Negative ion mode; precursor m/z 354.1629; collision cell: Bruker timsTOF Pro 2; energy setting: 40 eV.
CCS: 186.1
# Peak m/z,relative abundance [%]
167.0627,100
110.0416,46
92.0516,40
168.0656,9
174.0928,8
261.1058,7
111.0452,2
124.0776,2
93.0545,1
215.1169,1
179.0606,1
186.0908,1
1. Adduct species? [M-H]-
2. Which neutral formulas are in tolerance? C20H22FN3O2 (+1.6 ppm), C20H25N3OS (-4.7 ppm), C15H31ClNO4P (+6.3 ppm), C16H18FN9 (+9.2 ppm), C19H30ClNOS (-9.8 ppm); 49 CHNOPSFCl formulas within 10 ppm
3. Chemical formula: C20H22FN3O2
4. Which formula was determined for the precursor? C20H21FN3O2-
5. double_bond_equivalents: 11
6. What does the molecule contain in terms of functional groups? amide, tertiary amine, benzene ring, piperidine, aryl fluoride
7. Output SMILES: Fc1ccc(NC(=O)CN2CCC(C(=O)Nc3ccccc3)CC2)cc1
8. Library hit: 1-{[(4-fluorophenyl)carbamoyl]methyl}-N-phenylpiperidine-4-carboxamide
